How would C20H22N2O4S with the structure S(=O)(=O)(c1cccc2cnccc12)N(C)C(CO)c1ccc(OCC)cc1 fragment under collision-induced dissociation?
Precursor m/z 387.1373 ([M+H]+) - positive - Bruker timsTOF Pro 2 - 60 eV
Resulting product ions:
m/z 91.0547 (4)
m/z 102.0468 (2)
m/z 117.0578 (2)
m/z 128.0502 (4)
m/z 129.0578 (100)
m/z 146.0605 (16)
m/z 223.0544 (18)
